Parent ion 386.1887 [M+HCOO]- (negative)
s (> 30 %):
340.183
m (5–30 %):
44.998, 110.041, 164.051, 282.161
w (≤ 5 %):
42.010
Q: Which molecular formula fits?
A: C20H24FN3O
Q: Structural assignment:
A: Cc1ccccc1N1CCN(CCC(=O)Nc2ccc(F)cc2)CC1
Q: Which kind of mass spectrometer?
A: Orbitrap ID-X, MSn scans merged into one pseudo-MS2
Q: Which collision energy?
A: stepped or merged NCE 15/20/40/60
